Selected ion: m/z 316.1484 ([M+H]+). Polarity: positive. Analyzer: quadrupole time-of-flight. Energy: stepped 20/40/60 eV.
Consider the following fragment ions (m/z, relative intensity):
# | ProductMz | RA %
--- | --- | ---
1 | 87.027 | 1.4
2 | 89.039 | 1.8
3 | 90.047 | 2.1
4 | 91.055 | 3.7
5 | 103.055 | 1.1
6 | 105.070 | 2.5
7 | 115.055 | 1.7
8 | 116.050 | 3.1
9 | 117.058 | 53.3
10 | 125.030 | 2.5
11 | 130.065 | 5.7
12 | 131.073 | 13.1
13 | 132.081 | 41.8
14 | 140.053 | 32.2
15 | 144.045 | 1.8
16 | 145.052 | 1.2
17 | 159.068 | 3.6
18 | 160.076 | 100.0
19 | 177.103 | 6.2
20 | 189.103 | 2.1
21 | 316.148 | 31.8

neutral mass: 315.1405
formula: C17H21N3OS
smiles: CCc1cnc(CCNC(=O)c2ccc(C)nc2C2CC2)s1
